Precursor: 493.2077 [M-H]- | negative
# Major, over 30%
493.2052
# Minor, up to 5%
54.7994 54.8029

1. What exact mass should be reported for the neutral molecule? 494.2152
2. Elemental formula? C25H34O10
3. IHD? 9
4. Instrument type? Orbitrap ID-X
5. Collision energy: 20% (normalized)
